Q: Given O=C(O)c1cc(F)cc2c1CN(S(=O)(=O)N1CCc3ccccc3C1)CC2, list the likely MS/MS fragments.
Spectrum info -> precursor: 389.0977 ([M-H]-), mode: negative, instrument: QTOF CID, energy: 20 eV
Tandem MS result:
mz,intensity,formula
389.098,100,C19H18FN2O4S-
345.107,29,C18H18FN2O2S-
214.034,36,C9H9FNO2S-
196.044,60,C9H10NO2S-
194.062,4,
192.047,14,C10H7FNO2-
165.035,18,C9H6FO2-
148.057,4,C9H7FN-
Collision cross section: 197.6
